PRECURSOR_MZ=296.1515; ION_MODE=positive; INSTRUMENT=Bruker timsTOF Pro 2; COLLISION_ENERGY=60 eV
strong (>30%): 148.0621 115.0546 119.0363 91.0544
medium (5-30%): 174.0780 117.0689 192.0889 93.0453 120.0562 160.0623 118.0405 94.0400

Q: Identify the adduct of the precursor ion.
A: [M+H]+
Q: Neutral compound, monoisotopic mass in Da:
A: 295.1433
Q: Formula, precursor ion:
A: C16H18N5O+
Q: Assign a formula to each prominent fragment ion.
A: 192.0889 C8H10N5O+, 174.0780 C8H8N5+, 160.0623 C7H6N5+, 148.0621 C6H6N5+, 119.0363 C5H3N4+, 117.0689 C9H9+, 115.0546 C9H7+, 91.0544 C7H7+
Q: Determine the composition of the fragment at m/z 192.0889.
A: C8H10N5O+
Q: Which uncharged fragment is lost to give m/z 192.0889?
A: C8H8
Q: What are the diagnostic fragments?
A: 91.0544 = benzyl/tropylium
Q: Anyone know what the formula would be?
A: C16H17N5O
Q: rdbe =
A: 11
Q: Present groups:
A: alcohol, benzene ring, pyrazole, pyrimidine
Q: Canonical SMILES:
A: OCCn1ncc2c(N3CCc4ccccc4C3)ncnc21
